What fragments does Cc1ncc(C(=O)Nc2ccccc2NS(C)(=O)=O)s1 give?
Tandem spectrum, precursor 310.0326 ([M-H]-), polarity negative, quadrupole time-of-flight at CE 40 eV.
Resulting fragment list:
{"mz": [63.9621, 78.9856, 98.0067, 132.0325, 133.0404, 197.0595, 198.0670], "height": [4, 19, 14, 8, 100, 4, 4], "ann": ["O2S-", "CH3O2S-", "C4H4NS-", "C7H4N2O-", "C7H5N2O-", "", ""]}
